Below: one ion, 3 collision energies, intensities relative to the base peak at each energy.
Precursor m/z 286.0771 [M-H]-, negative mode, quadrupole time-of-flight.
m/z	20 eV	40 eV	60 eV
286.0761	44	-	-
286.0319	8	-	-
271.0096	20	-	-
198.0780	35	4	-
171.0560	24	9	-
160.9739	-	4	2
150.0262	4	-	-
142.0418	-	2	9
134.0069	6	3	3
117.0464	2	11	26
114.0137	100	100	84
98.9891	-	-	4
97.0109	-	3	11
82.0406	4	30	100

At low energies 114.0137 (C3H4N3S-) dominates the spectrum; 82.0406 (C3H4N3-) does so at high energies.
Fragments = 171.0560 C10H7N2O-; 117.0464 C7H5N2-; 114.0137 C3H4N3S-; 82.0406 C3H4N3-
Formula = C13H13N5OS
Smiles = CC(Sc1nncn1C)C(=O)Nc1ccc(C#N)cc1
